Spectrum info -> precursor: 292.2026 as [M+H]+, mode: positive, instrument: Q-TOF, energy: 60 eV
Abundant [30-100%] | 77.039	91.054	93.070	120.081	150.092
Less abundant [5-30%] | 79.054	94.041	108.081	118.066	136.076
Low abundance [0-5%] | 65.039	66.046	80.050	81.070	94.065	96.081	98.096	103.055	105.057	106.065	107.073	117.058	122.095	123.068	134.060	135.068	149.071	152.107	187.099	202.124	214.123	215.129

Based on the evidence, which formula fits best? C16H25N3O2. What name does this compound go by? 1-{[(4-methoxy-3,5-dimethylpyridin-2-yl)methyl]amino}cyclohexane-1-carboxamide. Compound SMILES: NC(=O)C1(NCc2ncc(C)c(OC)c2C)CCCCC1.
